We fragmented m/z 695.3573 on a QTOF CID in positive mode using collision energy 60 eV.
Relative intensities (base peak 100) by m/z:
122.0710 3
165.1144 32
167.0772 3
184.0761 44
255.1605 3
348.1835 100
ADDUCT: [2M+H]+
FORMULA: C20H21N5O
FRAGMENTS: 348.1835 C20H22N5O+; 184.0761 C12H10NO+; 165.1144 C8H13N4+; 122.0710 C6H8N3+
SMILES: O=C(c1c[nH]cc1Cc1ccccc1)N1CCn2c(nnc2C2CC2)C1
